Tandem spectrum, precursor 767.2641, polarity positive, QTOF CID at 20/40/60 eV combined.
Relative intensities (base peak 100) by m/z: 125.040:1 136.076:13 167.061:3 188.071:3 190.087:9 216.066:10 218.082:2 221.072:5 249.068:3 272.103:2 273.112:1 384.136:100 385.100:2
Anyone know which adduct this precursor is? [2M+H]+. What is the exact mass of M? 383.1281. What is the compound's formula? C20H18FN3O4. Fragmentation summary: 384.136 C20H19FN3O4+, 221.072 C11H10FN2O2+, 188.071 C11H10NO2+, 136.076 C8H10NO+. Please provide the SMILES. COc1ccc(N2CC(c3nc(COc4cccc(F)c4)no3)CC2=O)cc1.
